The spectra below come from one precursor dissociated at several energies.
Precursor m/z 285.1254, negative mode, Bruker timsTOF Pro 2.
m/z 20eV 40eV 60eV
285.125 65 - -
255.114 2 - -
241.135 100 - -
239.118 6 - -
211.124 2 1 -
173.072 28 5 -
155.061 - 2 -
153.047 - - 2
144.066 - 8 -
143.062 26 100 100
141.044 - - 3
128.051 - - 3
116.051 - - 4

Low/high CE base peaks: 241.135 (C15H17N2O-) / 143.062 (C9H7N2-).
Ion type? [M-H]-
Annotated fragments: 241.135 C15H17N2O-, 173.072 C10H9N2O-, 143.062 C9H7N2-
Which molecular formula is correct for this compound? C16H18N2O3
Resolved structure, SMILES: CC1(C(=O)O)CCN(c2nc3ccccc3cc2CO)C1
